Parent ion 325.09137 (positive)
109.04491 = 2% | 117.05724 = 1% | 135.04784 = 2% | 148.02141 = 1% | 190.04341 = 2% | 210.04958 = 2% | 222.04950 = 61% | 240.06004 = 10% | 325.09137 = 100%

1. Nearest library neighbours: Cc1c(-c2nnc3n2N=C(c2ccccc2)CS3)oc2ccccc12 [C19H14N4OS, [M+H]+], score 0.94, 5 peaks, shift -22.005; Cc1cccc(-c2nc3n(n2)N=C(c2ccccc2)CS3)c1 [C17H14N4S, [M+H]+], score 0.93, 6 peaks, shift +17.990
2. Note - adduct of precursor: [M+H]+
3. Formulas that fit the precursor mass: C9H17FN6O2S2 (+0.8 ppm), C17H13FN4S (-1.2 ppm), C10H16F4O7 (+2.7 ppm), C10H19F3O6S (-4.2 ppm), C12H17FO9 (-4.8 ppm); 37 CHNOPSFCl formulas within 5 ppm
4. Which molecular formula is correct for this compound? C17H13FN4S
5. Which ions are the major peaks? 222.04950 C10H9FN3S+
6. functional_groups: thioether, benzene ring, aryl fluoride
7. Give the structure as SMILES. Fc1ccc(Cc2nc3n(n2)N=C(c2ccccc2)CS3)cc1
8. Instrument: Orbitrap ID-X
9. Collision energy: 20% (normalized)
